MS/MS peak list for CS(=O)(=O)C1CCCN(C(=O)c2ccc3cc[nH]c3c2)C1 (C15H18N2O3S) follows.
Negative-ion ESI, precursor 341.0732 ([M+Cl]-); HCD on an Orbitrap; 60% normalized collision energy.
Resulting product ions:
78.9859	999	CH3O2S-
225.1042	692	C14H13N2O-
63.9622	328	O2S-
216.9901	275
